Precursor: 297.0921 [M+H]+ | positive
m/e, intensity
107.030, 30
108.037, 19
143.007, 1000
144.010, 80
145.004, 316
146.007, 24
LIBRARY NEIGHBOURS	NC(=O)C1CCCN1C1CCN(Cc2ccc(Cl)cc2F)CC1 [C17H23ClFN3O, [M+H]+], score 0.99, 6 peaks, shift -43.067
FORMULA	C13H14ClFN4O
FRAGMENTS	143.007 C7H5ClF+; 107.030 C7H4F+
GROUPS	amide; benzene ring; aryl fluoride; aryl chloride
SMILES	CCCc1nc(C(N)=O)nn1Cc1ccc(Cl)cc1F
INSTRUMENT	Bruker timsTOF Pro 2
COLLISION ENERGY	40 eV
CCS	167.2
